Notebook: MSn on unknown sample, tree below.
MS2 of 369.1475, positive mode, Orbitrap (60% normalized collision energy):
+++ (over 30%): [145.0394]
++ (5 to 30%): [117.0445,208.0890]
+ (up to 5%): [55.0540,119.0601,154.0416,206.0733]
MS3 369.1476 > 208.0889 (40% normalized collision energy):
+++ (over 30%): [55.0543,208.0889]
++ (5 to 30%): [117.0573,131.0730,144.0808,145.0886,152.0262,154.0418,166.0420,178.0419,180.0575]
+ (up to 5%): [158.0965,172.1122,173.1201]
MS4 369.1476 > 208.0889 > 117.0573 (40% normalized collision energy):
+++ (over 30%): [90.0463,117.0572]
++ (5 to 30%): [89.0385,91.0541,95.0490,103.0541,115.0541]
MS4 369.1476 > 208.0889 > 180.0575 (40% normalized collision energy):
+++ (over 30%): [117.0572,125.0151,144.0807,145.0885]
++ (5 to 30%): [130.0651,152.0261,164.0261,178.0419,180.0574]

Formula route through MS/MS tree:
C20H22ClN4O+ -(C8H7N3O)-> C12H15ClN+ -(C4H8Cl)-> C8H7N+
C20H22ClN4O+ -(C8H7N3O)-> C12H15ClN+ -(C2H4)-> C10H11ClN+
Question: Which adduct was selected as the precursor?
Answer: [M+H]+
Question: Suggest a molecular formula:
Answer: C20H21ClN4O
Question: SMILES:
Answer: Cc1ccc(Cl)cc1N1CCC(CNC(=O)c2c[nH]c3ncccc23)C1
